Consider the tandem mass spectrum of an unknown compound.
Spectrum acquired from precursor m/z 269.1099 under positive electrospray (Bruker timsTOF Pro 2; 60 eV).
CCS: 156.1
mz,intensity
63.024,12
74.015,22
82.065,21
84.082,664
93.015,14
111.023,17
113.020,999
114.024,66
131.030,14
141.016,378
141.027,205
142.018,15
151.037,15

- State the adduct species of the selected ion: [M+H]+
- Give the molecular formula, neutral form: C13H14F2N2O2
- What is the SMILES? O=C(NC1CCCCNC1=O)c1cc(F)ccc1F
